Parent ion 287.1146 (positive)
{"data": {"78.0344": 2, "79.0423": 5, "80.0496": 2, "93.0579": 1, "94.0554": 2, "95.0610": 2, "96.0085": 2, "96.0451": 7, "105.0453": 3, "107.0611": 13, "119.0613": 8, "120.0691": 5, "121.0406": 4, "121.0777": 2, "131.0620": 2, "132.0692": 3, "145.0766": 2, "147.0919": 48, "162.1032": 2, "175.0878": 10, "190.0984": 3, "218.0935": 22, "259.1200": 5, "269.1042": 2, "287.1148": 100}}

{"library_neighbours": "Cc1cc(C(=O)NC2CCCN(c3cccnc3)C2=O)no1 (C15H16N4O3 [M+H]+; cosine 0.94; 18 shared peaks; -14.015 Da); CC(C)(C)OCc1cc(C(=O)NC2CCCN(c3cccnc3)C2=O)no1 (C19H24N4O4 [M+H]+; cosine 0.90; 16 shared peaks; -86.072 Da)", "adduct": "[M+H]+", "neutral_mass": "286.1066", "formula": "C14H14N4O3", "smiles": "N1(c2cccnc2)CCCC(NC(=O)c2ccon2)C1=O", "instrument": "Bruker timsTOF Pro 2", "collision_energy": "20/40/60 eV combined", "ccs": "167.6"}
